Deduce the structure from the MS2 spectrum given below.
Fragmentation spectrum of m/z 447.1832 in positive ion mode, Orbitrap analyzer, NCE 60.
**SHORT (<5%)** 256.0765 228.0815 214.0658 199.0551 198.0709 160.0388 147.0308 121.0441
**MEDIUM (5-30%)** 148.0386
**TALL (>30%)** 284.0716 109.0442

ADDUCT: [M+H]+
NEUTRAL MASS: 446.1754
FORMULA: C25H23FN4O3
RDBE: 16
NAME: 4-[(4-FLUOROPHENYL)METHYL]-6-[4-(PYRIDIN-2-YL)PIPERAZINE-1-CARBONYL]-3,4-DIHYDRO-2H-1,4-BENZOXAZIN-3-ONE
SMILES: O=C(c1ccc2c(c1)N(Cc1ccc(F)cc1)C(=O)CO2)N1CCN(c2ccccn2)CC1
